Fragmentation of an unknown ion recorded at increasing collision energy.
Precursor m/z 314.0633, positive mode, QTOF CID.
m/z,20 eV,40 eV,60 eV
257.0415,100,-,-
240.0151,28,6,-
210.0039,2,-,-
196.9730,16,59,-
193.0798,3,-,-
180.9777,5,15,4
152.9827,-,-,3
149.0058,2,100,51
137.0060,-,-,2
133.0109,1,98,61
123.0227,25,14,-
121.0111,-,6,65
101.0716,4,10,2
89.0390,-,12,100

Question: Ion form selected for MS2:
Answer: [M+H]+
Question: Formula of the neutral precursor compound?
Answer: C12H15N3O3S2
Question: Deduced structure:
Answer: CNC(=O)NCCNS(=O)(=O)c1csc2ccccc12
